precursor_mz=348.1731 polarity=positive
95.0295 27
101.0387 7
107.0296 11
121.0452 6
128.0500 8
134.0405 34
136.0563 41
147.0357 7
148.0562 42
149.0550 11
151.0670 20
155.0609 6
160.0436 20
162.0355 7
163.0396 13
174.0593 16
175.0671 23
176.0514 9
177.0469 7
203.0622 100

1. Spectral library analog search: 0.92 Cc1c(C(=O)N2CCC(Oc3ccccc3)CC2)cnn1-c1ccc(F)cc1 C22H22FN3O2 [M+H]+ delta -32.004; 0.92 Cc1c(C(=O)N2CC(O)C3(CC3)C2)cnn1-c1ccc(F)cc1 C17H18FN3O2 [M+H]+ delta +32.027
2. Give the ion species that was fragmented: [M+H]+
3. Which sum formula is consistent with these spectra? C18H22FN3O3
4. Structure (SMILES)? COCC1CC(OC)CN1C(=O)c1cnn(-c2ccc(F)cc2)c1C
5. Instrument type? Bruker timsTOF Pro 2
6. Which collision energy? 60 eV
7. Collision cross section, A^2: 184.1
